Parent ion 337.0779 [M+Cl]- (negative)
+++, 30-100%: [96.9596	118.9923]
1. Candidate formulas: C16H18N2O2S (-1.3 ppm), C11H21F2O5P (-3.2 ppm), C9H15FN8OS (+3.8 ppm), C10H24Cl2N4S (-4.5 ppm); 24 CHNOPSFCl formulas within 5 ppm
2. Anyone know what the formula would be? C16H18N2O2S
3. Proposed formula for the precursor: C16H18ClN2O2S-
4. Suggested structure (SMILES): O=C(Nc1cccc(OCc2cscn2)c1)C1CCCC1
5. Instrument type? Orbitrap ID-X
6. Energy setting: 60% (normalized)
